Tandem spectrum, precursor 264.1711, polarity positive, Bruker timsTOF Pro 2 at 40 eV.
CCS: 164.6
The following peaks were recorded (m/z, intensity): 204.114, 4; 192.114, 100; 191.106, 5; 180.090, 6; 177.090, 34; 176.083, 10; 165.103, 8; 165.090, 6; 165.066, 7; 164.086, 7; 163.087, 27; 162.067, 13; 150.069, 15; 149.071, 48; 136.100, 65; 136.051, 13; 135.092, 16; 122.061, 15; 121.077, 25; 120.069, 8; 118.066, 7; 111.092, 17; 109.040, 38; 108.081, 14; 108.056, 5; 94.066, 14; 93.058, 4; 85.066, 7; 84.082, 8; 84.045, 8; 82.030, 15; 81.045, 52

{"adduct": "[M+H]+", "formula": "C14H21N3O2", "groups": "amide; methoxy; pyrimidine", "smiles": "COCC1CCN1C(=O)c1cnc(C(C)(C)C)nc1", "name": "2-tert-butyl-5-[2-(methoxymethyl)azetidine-1-carbonyl]pyrimidine"}
